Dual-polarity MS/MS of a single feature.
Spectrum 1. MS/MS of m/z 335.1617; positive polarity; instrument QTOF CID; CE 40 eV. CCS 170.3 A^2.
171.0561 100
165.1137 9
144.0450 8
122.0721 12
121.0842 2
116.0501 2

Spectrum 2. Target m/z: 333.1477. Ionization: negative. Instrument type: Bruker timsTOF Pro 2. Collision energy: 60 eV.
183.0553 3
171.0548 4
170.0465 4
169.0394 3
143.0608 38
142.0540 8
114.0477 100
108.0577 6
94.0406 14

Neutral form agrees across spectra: 334.1544 from 335.1617 as [M+H]+; 334.1550 from 333.1477 as [M-H]-.
FORMULA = C18H18N6O
FRAGMENTS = from the [M-H]- precursor, 171.0548 C10H7N2O-, 143.0608 C9H7N2-, 142.0540 C9H6N2-, 108.0577 C5H6N3-, 94.0406 C4H4N3-
NAME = 2-[4-(3-phenyl-1H-pyrazole-4-carbonyl)piperazin-1-yl]pyrazine
SMILES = c1[nH]nc(-c2ccccc2)c1C(=O)N1CCN(c2cnccn2)CC1
